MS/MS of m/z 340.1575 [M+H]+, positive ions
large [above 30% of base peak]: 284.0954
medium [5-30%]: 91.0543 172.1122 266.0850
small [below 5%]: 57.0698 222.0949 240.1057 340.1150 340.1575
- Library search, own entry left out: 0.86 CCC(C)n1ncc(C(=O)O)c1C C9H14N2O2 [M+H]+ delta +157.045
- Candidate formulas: C20H22ClN3 (0.0 ppm), C12H23ClF5N3 (+0.5 ppm), C17H25NO4S (-0.6 ppm), C10H20ClF2N9 (+1.2 ppm), C7H21ClF3N9O (-2.2 ppm); 21 CHNOPSFCl formulas within 5 ppm
- Which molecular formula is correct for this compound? C17H25NO4S
- Elucidated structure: CC(C)COC(=O)N1CCC(S(=O)(=O)Cc2ccccc2)CC1
- Which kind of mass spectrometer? Orbitrap ID-X
- Which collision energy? 15% (normalized)
